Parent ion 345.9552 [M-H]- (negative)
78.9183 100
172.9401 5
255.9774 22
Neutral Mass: 346.9627
Formula: C12H11BrFNO3S
Diagnostic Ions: 78.9183 = bromide
Smiles: O=C(NC1(C(=O)O)CCSC1)c1cc(F)ccc1Br
Instrument: Bruker timsTOF Pro 2
Collision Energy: 40 eV
Ccs: 166.4
